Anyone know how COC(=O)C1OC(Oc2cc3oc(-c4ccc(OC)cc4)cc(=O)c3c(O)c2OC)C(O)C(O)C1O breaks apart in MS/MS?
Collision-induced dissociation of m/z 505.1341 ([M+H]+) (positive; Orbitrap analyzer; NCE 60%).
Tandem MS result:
>30%: 300.0630 [C16H12O6+]
5-30%: 315.0866 [C17H15O6+]
<5%: 168.0054
